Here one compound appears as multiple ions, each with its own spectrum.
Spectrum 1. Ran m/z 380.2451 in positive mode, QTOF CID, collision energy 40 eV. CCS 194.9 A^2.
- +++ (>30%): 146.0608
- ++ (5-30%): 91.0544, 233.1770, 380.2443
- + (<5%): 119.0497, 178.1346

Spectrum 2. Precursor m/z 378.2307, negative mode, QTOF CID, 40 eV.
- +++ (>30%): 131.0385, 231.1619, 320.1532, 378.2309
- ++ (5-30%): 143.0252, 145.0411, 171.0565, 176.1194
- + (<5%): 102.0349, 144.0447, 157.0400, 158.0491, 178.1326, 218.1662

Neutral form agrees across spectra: 379.2378 from 380.2451 as [M+H]+; 379.2380 from 378.2307 as [M-H]-.
formula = C22H29N5O
fragments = from the [M+H]+ precursor, 233.1770 C13H21N4+; 146.0608 C9H8NO+; 91.0544 C7H7+
smiles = COc1ccc(CN2CCCC(c3n[nH]c(C4CCCCC4)n3)C2)cc1C#N
name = 5-{[3-(5-cyclohexyl-1H-1,2,4-triazol-3-yl)piperidin-1-yl]methyl}-2-methoxybenzonitrile
